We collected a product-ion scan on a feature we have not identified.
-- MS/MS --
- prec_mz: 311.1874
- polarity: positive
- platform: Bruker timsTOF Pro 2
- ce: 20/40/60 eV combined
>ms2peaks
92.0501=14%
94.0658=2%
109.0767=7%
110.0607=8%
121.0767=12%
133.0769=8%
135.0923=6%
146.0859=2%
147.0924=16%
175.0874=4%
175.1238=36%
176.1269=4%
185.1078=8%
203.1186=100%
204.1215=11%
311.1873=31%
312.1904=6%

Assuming [M+H]+, what neutral mass results? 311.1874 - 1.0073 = 310.1801 Da.
23 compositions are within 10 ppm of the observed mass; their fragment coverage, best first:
C18H22N4O +2.5 ppm, 91%
C15H23FN4O2 -1.2 ppm, 90%
C16H27N2O2P -2.9 ppm, 88%
C15H26N4OS -8.4 ppm, 87%
C8H20F2N10O +3.7 ppm, 77%
Tie-break: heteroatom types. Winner C18H22N4O (+2.5 ppm, RDBE 10); runner-up C15H23FN4O2 needs more element kinds.
Key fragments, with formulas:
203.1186 C12H15N2O+, loss of C6H8N2
185.1078 C12H13N2+, loss of C6H10N2O
175.1238 C11H15N2+, loss of C7H8N2O
147.0924 C9H11N2+, loss of C9H12N2O
133.0769 C8H9N2+, loss of C10H14N2O
121.0767 C7H9N2+, loss of C11H14N2O
110.0607 C6H8NO+, loss of C12H15N3
109.0767 C6H9N2+, loss of C12H14N2O
92.0501 C6H6N+, loss of C12H17N3O
Structural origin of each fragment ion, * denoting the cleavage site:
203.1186 *C(=O)C1CCCN(c2cc(C)ccn2)C1
175.1238 *C1CCCN(c2cc(C)ccn2)C1
110.0607 *C(=O)C1CCCN(*)C1
109.0767 *Nc1ccc(C)cn1
Identified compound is 1-(4-methylpyridin-2-yl)-N-(5-methylpyridin-2-yl)piperidine-3-carboxamide; C18H22N4O; Cc1ccc(NC(=O)C2CCCN(c3cc(C)ccn3)C2)nc1
